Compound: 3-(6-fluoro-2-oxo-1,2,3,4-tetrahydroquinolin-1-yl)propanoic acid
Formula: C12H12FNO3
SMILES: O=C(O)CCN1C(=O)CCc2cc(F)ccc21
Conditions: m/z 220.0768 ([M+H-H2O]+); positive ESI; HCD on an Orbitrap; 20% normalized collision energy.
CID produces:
55.0178 (29, C3H3O+), 150.0715 (34, C9H9FN+), 166.0665 (33, C9H9FNO+), 178.0665 (100, C10H9FNO+), 220.0772 (9, C12H11FNO2+)
